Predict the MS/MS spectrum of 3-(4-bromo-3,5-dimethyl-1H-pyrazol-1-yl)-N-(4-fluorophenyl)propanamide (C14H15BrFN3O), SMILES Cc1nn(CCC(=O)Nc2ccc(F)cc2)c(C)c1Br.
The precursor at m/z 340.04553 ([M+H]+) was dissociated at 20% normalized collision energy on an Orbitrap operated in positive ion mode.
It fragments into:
166.06612   1.000 <C9H9FNO+>
174.98640   0.528 <C5H8BrN2+>
228.99696   0.999 <C8H10BrN2O+>
340.04489   0.259 <C14H16BrFN3O+>
